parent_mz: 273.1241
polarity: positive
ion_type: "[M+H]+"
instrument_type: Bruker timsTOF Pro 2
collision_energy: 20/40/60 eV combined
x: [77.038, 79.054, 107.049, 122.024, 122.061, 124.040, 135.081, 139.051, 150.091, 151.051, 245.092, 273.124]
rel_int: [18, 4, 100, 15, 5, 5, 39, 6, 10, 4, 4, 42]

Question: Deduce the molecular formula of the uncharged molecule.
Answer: C15H16N2O3
Question: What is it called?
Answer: N-[(4-ethoxyphenyl)methyl]-6-hydroxypyridine-3-carboxamide
Question: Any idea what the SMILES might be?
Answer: CCOc1ccc(CNC(=O)c2ccc(O)nc2)cc1
